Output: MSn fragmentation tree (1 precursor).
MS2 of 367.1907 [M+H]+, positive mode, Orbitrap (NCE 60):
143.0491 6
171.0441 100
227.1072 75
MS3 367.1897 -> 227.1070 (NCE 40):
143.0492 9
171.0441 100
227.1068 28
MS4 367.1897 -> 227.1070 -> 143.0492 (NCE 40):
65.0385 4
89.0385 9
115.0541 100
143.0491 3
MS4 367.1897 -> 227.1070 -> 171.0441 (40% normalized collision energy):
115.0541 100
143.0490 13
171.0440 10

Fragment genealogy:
C23H27O4+ -(C8H12O2)-> C15H15O2+ -(C5H8O)-> C10H7O+
C23H27O4+ -(C8H12O2)-> C15H15O2+ -(C4H8)-> C11H7O2+
Formula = C23H26O4
Class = Organoheterocyclic compounds > Benzopyrans > 1-benzopyrans
Smiles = C1(C)(C)CC(=O)C(C2C3=C(CC(C)(C)CC3=O)Oc3ccccc32)C(=O)C1
